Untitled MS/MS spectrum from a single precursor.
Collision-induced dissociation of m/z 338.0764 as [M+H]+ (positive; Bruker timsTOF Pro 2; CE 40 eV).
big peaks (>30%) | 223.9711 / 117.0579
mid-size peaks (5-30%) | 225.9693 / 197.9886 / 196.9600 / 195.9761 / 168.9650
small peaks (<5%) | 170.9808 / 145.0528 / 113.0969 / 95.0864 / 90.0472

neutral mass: 337.0677
precursor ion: C16H21BrNO2+
formula: C16H20BrNO2
smiles: CC1(C)C(O)CC1CC(=O)N1Cc2ccc(Br)cc2C1
